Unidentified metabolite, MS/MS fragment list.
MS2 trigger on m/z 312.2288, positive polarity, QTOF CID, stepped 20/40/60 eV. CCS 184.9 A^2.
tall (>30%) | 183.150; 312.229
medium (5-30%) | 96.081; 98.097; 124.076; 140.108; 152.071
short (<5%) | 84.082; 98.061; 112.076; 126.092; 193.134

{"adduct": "[M+H]+", "formula": "C16H29N3O3", "groups": "amide; tertiary amine; piperidine", "smiles": "CCCNC(=O)C1CCCN(CC(=O)NC2CCOCC2)C1"}
